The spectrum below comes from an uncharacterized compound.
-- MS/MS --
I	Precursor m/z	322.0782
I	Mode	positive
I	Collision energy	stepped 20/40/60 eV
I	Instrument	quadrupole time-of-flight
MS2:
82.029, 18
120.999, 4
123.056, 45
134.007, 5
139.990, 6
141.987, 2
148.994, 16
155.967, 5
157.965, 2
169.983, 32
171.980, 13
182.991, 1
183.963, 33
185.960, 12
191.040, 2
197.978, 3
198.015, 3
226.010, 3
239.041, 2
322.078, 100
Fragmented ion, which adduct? [M+H]+. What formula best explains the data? C15H16ClN3OS. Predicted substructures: amide, thioether, benzene ring, pyrazole, aryl chloride. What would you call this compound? 7-chloro-5-(1,5-dimethyl-1H-pyrazole-4-carbonyl)-2,3,4,5-tetrahydro-1,5-benzothiazepine. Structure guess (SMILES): c12cc(Cl)ccc1SCCCN2C(=O)c1cnn(C)c1C.
